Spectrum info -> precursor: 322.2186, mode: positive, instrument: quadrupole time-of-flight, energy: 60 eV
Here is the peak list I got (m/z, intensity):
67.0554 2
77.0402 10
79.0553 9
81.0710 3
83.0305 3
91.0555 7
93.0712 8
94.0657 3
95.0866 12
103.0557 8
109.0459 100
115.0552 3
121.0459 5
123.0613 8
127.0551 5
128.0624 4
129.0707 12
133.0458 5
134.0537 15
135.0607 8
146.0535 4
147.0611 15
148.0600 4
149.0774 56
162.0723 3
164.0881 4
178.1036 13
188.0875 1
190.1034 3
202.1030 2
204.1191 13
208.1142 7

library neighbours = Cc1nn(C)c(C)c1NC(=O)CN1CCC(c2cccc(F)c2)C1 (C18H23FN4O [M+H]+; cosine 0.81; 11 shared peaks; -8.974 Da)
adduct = [M+H]+
candidate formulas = C12H28FN7S (+0.7 ppm), C19H28FNO2 (+2.9 ppm), C14H29ClFN5 (+5.5 ppm), C14H26F3N5 (-8.4 ppm), C14H31N3O3S (+8.4 ppm); 11 CHNOPSFCl formulas within 10 ppm
formula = C19H28FNO2
precursor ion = C19H29FNO2+
rdbe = 6
smiles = C1CCCCC1(O)CC(O)CN1CCC(c2ccccc2F)C1
name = 1-{3-[3-(2-fluorophenyl)pyrrolidin-1-yl]-2-hydroxypropyl}cyclohexan-1-ol
